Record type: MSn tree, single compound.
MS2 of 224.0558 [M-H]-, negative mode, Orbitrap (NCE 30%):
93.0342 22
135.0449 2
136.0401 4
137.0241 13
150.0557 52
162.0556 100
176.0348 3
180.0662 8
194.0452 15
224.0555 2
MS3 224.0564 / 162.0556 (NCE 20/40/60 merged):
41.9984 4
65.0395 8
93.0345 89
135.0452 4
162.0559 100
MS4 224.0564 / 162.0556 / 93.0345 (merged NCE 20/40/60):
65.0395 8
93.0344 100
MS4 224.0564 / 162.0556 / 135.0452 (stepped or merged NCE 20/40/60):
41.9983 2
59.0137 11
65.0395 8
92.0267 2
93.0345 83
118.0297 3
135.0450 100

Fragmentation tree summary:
C10H10NO5-, minus CH2O3 gives C9H8NO2-, minus C3H3NO gives C6H5O-
C10H10NO5-, minus CH2O3 gives C9H8NO2-, minus CHN gives C8H7O2-
Question: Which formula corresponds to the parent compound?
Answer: C10H11NO5
Question: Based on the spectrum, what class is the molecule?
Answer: Benzene and substituted derivatives / Benzoic acids and derivatives
Question: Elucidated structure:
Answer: N(C(=O)c1ccccc1O)C(CO)C(=O)O
Question: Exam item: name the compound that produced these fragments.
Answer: Madurastatin B2
